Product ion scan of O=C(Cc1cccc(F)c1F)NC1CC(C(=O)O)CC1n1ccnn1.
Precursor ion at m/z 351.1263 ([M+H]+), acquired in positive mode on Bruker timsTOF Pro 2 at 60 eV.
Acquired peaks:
30-100%: 82.065; 127.036
5-30%: 80.050; 128.071
0-5%: 101.020; 107.030
